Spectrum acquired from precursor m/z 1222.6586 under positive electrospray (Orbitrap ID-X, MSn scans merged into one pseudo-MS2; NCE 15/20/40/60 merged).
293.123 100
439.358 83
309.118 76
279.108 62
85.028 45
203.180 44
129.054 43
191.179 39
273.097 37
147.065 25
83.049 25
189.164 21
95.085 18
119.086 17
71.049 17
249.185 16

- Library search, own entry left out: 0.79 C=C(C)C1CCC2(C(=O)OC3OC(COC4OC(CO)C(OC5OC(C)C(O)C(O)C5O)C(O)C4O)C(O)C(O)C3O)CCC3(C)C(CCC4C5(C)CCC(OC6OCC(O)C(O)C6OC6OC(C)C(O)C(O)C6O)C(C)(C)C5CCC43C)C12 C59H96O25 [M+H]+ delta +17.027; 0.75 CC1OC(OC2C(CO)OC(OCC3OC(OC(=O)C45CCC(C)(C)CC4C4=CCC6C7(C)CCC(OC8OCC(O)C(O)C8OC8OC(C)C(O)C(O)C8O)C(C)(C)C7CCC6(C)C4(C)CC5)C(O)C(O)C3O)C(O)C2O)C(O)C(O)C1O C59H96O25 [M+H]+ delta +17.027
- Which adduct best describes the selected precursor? [M+NH4]+
- Exact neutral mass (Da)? 1204.6241
- Which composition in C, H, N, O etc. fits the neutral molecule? C59H96O25
- Based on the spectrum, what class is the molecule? Terpene glycosides
- Structure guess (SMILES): CC1OC(OC2C(CO)OC(OC(=O)C34CCC(C)(C)CC3C3=CCC5C6(C)CCC(OC7OCC(O)C(O)C7OC7OC(CO)C(O)C(O)C7OC7OC(C)C(O)C(O)C7O)C(C)(C)C6CCC5(C)C3(C)CC4)C(O)C2O)C(O)C(O)C1O
